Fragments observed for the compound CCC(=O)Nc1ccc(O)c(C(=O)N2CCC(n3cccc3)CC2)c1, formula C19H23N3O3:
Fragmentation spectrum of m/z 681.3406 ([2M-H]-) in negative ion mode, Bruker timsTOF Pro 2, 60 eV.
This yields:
• 340.166 — 999
• 273.125 — 160
• 190.050 — 32
